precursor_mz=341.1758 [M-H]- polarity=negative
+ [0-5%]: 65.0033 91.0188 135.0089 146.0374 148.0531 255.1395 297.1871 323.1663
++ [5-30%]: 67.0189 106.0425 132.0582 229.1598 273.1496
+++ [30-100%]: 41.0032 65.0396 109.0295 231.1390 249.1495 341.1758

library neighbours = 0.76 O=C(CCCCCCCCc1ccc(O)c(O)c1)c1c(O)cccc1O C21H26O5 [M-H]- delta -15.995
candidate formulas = C21H26O4 (-0.1 ppm), C11H24F2N6O4 (+1.1 ppm), C16H26F4O3 (+3.7 ppm); 21 CHNOPSFCl formulas within 5 ppm
formula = C21H26O4
np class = Polyketides; Aromatic polyketides; Catechols with side chains
name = Malabaricone B
smiles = O=C(CCCCCCCCc1ccc(O)cc1)c1c(O)cccc1O
instrument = Orbitrap ID-X, MSn scans merged into one pseudo-MS2
collision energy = merged NCE 20/40/45/60
